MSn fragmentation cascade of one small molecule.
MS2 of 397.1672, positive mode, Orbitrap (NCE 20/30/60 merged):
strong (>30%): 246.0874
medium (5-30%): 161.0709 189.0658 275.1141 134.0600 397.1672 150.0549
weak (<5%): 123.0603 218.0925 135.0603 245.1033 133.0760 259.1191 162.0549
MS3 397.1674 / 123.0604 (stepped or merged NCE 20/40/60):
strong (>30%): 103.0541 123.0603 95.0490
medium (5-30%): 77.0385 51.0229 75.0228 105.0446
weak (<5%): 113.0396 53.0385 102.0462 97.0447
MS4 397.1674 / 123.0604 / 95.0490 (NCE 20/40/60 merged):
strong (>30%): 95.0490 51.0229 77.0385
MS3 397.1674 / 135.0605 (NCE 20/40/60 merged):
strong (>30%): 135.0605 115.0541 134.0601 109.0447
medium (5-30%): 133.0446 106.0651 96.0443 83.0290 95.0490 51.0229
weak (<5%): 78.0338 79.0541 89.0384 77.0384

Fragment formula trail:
C21H22FN4O3+, minus C13H14N4O3 gives C8H8F+
C21H22FN4O3+, minus C12H14N4O3 gives C9H8F+
Question: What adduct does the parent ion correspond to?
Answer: [M+H]+
Question: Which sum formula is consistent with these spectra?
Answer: C21H21FN4O3
Question: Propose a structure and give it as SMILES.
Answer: CCc1c(C(=O)N2CCC2c2cccc(F)c2)cnc2c1c(=O)n(C)c(=O)n2C
